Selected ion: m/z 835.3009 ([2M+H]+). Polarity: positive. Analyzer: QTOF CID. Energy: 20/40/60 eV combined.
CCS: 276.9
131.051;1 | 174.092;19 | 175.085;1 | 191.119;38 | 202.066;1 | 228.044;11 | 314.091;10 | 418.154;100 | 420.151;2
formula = C19H23N5O4S
precursor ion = C38H47N10O8S2+
fragments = 418.154 C19H24N5O4S+, 314.091 C11H16N5O4S+, 191.119 C11H15N2O+, 174.092 C11H12NO+
rdbe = 11
smiles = N(C)(C)S(=O)(=O)c1ccc(NC(=O)N2CCNC(=O)CC2c2ccccc2)nc1
